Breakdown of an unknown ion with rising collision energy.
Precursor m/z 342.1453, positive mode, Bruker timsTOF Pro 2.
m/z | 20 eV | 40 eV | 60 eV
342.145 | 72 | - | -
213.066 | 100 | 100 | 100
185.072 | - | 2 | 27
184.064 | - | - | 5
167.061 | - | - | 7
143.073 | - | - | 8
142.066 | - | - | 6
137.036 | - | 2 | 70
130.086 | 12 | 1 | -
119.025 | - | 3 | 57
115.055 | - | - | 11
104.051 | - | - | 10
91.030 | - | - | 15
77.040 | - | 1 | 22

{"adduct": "[M+H]+", "fragments": "213.066 C12H9N2O2+, 185.072 C11H9N2O+, 137.036 C6H5N2O2+, 130.086 C6H12NO2+, 119.025 C6H3N2O+, 91.030 C5H3N2+, 77.040 C6H5+", "formula": "C18H19N3O4", "smiles": "c1c(NC(=O)N2CCC(C(=O)O)CC2)ccnc1Oc1ccccc1"}
